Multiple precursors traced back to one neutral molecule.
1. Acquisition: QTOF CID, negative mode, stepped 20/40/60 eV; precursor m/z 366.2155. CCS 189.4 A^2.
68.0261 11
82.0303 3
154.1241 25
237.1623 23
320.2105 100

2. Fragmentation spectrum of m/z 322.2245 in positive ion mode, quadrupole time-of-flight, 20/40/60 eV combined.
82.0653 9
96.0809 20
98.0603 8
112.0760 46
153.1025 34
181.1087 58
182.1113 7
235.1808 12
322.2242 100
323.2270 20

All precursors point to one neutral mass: 321.2173 from 366.2155 as [M+HCOO]-, 321.2172 from 322.2245 as [M+H]+.
What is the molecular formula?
C16H27N5O2
Which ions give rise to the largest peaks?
from the [M+HCOO]- precursor, 320.2105 C16H26N5O2-, 237.1623 C13H21N2O2-, 154.1241 C9H16NO-, 82.0303 C4H4NO-, 68.0261 C2H2N3-
Any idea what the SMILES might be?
CC1CCC(NC(=O)CN2CCC(O)(Cn3ccnn3)C2)CC1
